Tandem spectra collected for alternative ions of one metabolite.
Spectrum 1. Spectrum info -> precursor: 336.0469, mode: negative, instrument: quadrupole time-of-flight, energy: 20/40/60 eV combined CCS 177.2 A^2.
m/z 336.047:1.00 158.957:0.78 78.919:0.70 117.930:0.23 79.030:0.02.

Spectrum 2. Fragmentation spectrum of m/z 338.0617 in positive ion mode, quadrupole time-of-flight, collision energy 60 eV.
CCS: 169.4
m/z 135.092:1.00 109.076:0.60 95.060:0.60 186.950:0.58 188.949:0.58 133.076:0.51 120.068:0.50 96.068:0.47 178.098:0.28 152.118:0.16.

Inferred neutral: 337.0542 from 336.0469 as [M-H]-, 337.0544 from 338.0617 as [M+H]+
Q: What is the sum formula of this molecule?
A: C13H16BrN5O
Q: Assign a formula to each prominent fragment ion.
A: from the [M-H]- precursor, 158.957 C4H4BrN2-; 78.919 Br-
Q: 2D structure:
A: Cc1cn2c(n1)CCC(NC(=O)c1[nH]nc(C)c1Br)C2
Q: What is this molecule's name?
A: 4-bromo-3-methyl-N-{2-methyl-5H,6H,7H,8H-imidazo[1,2-a]pyridin-6-yl}-1H-pyrazole-5-carboxamide
